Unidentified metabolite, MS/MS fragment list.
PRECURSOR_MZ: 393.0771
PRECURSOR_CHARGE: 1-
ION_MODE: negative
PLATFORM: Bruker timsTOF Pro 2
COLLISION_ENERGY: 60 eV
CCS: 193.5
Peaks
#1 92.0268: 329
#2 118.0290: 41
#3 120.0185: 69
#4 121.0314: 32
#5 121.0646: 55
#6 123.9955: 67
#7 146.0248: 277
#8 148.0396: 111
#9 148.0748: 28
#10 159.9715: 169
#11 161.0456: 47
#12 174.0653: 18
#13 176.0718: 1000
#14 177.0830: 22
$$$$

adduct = [M-H]-
formula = C19H20Cl2N2O3
smiles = O(CC)c1ccc(C(=O)N(CC)CC(=O)Nc2c(Cl)cccc2Cl)cc1
